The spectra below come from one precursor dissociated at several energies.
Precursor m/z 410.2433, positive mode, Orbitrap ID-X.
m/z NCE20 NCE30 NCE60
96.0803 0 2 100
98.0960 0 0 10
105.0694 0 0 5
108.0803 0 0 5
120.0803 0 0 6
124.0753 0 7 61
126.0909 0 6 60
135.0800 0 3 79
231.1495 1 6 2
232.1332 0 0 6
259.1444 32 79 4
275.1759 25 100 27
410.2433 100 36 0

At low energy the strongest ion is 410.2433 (C24H32N3O3+), but at high energy 96.0803 (C6H10N+) outgrows it.
- What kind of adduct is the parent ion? [M+H]+
- Which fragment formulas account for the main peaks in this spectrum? 275.1759 C16H23N2O2+, 259.1444 C15H19N2O2+, 135.0800 C9H11O+, 126.0909 C7H12NO+, 124.0753 C7H10NO+, 96.0803 C6H10N+
- Best-fit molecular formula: C24H31N3O3
- Translate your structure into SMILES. C1CC(C(=O)NCCc2ccc(OC)cc2)CCN1CC(=O)Nc1ccc(C)cc1
